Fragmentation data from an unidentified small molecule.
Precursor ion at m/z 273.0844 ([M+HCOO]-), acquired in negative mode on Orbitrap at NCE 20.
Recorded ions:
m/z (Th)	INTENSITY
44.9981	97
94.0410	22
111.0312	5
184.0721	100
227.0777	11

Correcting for [M+HCOO]-, the parent compound comes out at 273.0844 - 44.9982 = 228.0862 Da.
With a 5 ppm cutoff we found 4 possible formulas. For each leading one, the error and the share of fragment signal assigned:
C8H18ClFN2S -0.6 ppm, 41%
C8H12N4O4 +1.5 ppm, 100%
C6H14F2N4OS +2.4 ppm, 89%
C9H8N8 -4.4 ppm, 95%
m/z 227.0777 -> C8H11N4O4- (from C8H12N4O4); no match within C9H8N8.
Fragment-based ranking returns C8H12N4O4; error = +1.5 ppm, RDBE = 5.
Fragment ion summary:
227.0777 C8H11N4O4-, loss of formic acid from the adduct (CH2O2)
184.0721 C7H10N3O3-, loss of C2H3NO3
111.0312 C3H3N4O-, loss of C6H10O5
94.0410 C4H4N3-, loss of C5H9NO6
These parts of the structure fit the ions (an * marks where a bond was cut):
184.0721 *c1ncn(C2CC(O)C(*)O2)c(=O)n1
111.0312 *n1cnc(N)nc1=O
Best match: Decitabine (C8H12N4O4), SMILES OCC1OC(n2cnc(N)nc2=O)CC1O
Can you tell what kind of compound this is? Triazines / Triazinones
